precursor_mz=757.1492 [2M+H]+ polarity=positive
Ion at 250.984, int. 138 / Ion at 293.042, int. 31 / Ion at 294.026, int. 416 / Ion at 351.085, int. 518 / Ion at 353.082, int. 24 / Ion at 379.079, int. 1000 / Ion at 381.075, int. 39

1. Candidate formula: C17H18N2O4S2
2. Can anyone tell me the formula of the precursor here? C34H37N4O8S4+
3. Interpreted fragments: 294.026 C13H12NO3S2+; 250.984 C11H7O3S2+
4. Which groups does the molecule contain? amide; lactam; sulfone; benzene ring; piperazine; thiophene
5. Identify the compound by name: 4-[5-(benzenesulfonyl)thiophene-2-carbonyl]-3,3-dimethylpiperazin-2-one
6. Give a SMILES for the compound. CC1(C)C(=O)NCCN1C(=O)c1ccc(S(=O)(=O)c2ccccc2)s1
7. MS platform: Bruker timsTOF Pro 2
8. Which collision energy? 20/40/60 eV combined
9. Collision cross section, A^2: 264.9
